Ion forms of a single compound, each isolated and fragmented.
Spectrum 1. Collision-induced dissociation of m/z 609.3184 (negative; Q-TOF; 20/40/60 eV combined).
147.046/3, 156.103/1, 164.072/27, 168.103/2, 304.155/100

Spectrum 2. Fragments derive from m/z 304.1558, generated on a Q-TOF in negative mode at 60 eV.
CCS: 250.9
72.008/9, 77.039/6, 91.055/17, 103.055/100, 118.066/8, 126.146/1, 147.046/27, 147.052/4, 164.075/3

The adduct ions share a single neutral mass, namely 305.1628 from 609.3184 as [2M-H]-, 305.1631 from 304.1558 as [M-H]-.
Which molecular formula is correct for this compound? C17H23NO4. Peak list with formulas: from the [2M-H]- precursor, 304.155 C17H22NO4-, 164.072 C9H10NO2-. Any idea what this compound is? 2-[3-(5-methyloxolan-2-yl)propanamido]-3-phenylpropanoic acid. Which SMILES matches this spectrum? CC1CCC(CCC(=O)NC(Cc2ccccc2)C(=O)O)O1.
